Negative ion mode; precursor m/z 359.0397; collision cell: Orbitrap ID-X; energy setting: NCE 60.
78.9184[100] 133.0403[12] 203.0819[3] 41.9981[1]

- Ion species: [M-H]-
- Monoisotopic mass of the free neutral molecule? 360.0473
- Write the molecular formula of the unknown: C17H17BrN2O2
- Class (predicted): Benzene and substituted derivatives / Anilides
- 2D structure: CCCC(=O)Nc1cccc(NC(=O)c2ccccc2Br)c1
